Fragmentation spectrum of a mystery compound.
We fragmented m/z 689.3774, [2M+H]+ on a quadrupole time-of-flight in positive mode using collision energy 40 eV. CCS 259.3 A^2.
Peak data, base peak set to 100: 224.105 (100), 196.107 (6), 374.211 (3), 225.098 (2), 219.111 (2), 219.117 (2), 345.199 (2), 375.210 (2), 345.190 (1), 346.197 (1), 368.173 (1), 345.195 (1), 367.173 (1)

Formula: C18H24N4O3
Groups: amide, tertiary amine, benzene ring
Smiles: c1ccc(NC(=O)CN(C)C(=O)c2cc(CN(C)C)on2)c(C)c1C
